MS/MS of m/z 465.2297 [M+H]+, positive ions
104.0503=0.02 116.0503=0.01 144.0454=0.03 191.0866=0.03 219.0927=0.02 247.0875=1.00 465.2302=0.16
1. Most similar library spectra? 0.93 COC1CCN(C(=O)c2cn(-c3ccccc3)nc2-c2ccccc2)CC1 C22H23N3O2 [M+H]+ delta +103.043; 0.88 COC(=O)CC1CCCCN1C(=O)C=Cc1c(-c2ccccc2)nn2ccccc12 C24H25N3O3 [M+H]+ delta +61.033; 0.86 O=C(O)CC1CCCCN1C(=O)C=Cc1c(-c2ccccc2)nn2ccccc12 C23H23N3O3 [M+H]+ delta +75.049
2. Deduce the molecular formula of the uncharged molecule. C29H28N4O2
3. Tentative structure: O=C(NCc1ccccc1)C1CCN(C(=O)c2cn(-c3ccccc3)nc2-c2ccccc2)CC1
4. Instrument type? Bruker timsTOF Pro 2
5. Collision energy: stepped 20/40/60 eV
6. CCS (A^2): 212.8
